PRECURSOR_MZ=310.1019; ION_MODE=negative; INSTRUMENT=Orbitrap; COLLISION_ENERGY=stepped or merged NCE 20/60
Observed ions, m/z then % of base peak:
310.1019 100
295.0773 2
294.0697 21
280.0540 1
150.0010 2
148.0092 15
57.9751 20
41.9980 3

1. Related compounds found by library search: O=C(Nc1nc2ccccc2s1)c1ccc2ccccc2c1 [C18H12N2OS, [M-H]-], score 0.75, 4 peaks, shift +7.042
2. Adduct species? [M-H]-
3. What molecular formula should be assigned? C17H17N3OS
4. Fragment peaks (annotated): 294.0697 C16H12N3OS-, 148.0092 C7H4N2S-
5. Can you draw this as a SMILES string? CC(C)(C)c1cc(C(=O)Nc2nc3ccccc3s2)ccn1
